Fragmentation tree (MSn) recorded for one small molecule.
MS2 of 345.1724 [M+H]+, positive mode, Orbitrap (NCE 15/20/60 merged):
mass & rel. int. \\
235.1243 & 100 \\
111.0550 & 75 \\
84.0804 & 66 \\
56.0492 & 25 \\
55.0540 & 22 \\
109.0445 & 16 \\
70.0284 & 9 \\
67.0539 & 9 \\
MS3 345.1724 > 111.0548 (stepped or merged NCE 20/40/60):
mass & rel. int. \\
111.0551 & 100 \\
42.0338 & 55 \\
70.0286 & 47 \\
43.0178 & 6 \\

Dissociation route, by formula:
C18H22FN4O2+ -(C13H15FN2O)-> C5H7N2O+
Assigned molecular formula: C18H21FN4O2. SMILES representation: Cc1nccc(OC2CCN(C(=O)NCc3ccc(F)cc3)CC2)n1.
